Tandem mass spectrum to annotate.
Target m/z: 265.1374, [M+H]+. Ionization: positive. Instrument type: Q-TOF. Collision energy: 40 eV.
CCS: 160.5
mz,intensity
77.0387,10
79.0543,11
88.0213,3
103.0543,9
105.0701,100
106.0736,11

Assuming [M+H]+, what neutral mass results? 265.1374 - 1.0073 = 264.1301 Da.
16 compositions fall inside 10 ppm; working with C14H20N2OS (+1.9 ppm; RDBE 6).
Breaking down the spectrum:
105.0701 C8H9+, loss of C6H12N2OS
103.0543 C8H7+, loss of C6H14N2OS
88.0213 C3H6NS+, loss of C11H15NO
79.0543 C6H7+, loss of C8H14N2OS
77.0387 C6H5+, loss of C8H16N2OS; phenyl
Explained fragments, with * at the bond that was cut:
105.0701 *Cc1ccccc1C
103.0543 *Cc1ccccc1C
88.0213 *C1CSCN1
79.0543 *c1ccccc1*
The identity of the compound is CCN(Cc1ccccc1C)C(=O)C1CSCN1, formula C14H20N2OS.
